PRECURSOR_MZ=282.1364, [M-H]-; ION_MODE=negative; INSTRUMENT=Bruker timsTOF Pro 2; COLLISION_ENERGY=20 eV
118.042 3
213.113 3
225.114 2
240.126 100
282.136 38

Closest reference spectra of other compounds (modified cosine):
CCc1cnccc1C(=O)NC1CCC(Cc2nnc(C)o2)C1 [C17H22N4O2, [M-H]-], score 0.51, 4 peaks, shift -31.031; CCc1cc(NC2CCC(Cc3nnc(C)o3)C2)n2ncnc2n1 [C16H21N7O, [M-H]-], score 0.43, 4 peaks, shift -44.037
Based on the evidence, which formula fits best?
C15H17N5O
What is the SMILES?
Cc1nnc(CC2CCC(Nc3ccc(C#N)cn3)C2)o1
